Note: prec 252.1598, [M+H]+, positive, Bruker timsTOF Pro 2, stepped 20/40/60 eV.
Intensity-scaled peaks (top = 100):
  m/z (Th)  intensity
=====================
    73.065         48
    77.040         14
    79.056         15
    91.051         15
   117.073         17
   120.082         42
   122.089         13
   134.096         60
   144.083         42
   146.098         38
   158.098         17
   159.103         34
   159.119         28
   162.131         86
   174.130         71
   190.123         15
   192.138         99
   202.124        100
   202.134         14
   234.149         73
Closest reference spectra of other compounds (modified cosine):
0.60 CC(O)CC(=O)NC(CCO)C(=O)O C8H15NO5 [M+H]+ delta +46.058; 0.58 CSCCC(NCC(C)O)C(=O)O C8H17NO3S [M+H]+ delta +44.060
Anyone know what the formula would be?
C14H21NO3
Losses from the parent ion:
H2O (water) to 234.149
Structure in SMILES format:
C(O)c1cc(NC(=O)C(C)(C)OC)c(C)cc1C
